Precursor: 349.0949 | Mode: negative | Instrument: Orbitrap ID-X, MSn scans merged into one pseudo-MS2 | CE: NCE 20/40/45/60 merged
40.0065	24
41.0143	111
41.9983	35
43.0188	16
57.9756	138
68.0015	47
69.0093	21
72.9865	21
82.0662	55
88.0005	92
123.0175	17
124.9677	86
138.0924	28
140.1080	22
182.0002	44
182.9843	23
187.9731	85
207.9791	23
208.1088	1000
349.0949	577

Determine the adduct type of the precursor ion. [M-H]-. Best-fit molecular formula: C13H17F3N4O2S. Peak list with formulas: 187.9731 C5F2N3OS-; 182.0002 C4H3F3N3S-; 82.0662 C5H8N-; 68.0015 C2N2O-; 41.0143 CHN2-. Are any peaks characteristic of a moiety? 41.9983 = cyanate. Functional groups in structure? urea; pyrrolidine; trifluoromethyl. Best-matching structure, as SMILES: O=C(Nc1nnc(CC(F)(F)F)s1)N1CCCC1C1CCCO1.
